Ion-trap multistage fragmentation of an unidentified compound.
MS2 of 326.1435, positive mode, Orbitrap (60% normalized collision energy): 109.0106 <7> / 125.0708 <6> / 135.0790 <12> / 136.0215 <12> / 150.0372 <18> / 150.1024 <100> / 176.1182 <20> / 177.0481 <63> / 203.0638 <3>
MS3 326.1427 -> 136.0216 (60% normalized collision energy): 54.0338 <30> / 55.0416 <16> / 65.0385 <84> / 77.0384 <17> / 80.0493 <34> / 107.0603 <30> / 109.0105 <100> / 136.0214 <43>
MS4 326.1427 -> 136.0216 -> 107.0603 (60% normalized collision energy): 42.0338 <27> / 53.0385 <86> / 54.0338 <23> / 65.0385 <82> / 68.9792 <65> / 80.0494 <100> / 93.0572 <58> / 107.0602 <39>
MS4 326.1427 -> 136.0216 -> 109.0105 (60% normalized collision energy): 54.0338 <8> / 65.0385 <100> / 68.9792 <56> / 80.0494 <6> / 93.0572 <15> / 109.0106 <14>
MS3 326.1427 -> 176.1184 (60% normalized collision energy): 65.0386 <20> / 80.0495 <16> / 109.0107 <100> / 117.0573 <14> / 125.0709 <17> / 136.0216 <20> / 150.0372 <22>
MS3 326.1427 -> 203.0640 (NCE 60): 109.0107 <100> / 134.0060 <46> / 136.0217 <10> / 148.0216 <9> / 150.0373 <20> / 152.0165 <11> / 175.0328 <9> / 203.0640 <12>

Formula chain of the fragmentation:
C17H20N5S+ -(C10H14N4)-> C7H6NS+ -(CHN)-> C6H5S+
C17H20N5S+ -(C7H6N2S)-> C10H14N3+
C17H20N5S+ -(C6H9N3)-> C11H11N2S+
{"adduct": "[M+H]+", "formula": "C17H19N5S", "name": "2-[4-(5-ethylpyrimidin-2-yl)piperazin-1-yl]-1,3-benzothiazole", "smiles": "CCc1cnc(N2CCN(c3nc4ccccc4s3)CC2)nc1"}
